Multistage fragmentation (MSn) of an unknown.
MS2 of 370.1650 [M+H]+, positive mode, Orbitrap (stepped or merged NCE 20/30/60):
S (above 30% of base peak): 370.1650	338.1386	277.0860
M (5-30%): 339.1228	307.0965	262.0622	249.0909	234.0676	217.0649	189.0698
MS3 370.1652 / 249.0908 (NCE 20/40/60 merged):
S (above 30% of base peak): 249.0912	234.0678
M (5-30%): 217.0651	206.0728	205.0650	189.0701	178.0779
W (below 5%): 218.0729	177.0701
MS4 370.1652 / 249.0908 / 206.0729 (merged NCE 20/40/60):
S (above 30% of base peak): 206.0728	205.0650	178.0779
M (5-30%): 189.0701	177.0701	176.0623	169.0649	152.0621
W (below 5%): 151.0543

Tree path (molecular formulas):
C21H24NO5+, minus C4H11NO3 gives C17H13O2+, minus C2H3O gives C15H10O+
- Anyone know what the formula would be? C21H23NO5
- Title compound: Fumaritridine
- Canonical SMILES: COc1cc2c(cc1O)C1(OC)Cc3ccc4c(c3C1N(C)CC2)OCO4
- Which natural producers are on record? Fumaria rostellata
